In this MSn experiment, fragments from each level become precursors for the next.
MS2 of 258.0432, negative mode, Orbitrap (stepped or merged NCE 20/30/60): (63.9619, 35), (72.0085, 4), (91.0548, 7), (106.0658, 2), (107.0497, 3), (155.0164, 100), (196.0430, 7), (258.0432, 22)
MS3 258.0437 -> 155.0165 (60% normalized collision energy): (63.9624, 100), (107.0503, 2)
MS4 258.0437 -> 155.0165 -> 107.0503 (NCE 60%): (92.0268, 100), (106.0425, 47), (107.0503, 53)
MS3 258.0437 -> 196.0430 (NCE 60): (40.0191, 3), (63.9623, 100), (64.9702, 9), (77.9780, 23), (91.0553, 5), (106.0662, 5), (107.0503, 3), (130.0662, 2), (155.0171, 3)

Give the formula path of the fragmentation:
C10H12NO5S- -(C3H5NO3)-> C7H7O2S- -(OS)-> C7H7O-
C10H12NO5S- -(CH2O3)-> C9H10NO2S-
Adduct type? [M-H]-. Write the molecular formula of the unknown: C10H13NO5S. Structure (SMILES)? c1cc(C)cc(S(=O)(=O)NC(CO)C(=O)O)c1.
